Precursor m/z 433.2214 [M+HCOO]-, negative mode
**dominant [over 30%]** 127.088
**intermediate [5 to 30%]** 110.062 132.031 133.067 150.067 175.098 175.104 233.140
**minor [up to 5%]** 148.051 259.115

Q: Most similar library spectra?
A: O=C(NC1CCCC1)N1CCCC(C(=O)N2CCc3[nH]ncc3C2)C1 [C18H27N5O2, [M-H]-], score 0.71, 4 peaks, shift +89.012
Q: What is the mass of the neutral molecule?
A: 388.2223
Q: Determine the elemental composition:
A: C19H28N6O3
Q: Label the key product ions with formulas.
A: 175.098 C9H11N4-, 150.067 C7H8N3O-, 148.051 C7H6N3O-, 127.088 C6H11N2O-, 110.062 C6H8NO-
Q: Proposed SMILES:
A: NC(=O)C1CCC(NC(=O)N2CCc3nnc(N4CCCOCC4)cc3C2)C1
Q: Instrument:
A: Bruker timsTOF Pro 2
Q: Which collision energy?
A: 60 eV
Q: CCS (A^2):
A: 206.8
